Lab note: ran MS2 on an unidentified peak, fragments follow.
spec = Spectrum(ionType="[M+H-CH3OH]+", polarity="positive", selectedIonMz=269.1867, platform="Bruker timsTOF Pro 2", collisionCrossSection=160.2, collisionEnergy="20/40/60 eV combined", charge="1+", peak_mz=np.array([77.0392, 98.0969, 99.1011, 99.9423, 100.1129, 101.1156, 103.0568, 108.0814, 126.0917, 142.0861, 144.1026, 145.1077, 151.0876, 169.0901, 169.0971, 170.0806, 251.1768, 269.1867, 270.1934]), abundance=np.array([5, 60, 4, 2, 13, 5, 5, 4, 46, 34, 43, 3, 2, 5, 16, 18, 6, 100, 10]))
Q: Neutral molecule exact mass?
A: 300.2049
Q: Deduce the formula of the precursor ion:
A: C14H25N2O3+
Q: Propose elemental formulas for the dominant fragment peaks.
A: 144.1026 C7H14NO2+; 126.0917 C7H12NO+; 98.0969 C6H12N+
Q: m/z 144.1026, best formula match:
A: C7H14NO2+
Q: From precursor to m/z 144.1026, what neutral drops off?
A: C7H11NO
Q: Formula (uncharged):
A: C15H28N2O4
Q: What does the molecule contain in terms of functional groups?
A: carboxylic acid; methoxy; urea; piperidine
Q: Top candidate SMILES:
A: C1C(C(=O)O)C(C)CCN1C(=O)NCC(CC)(CC)OC
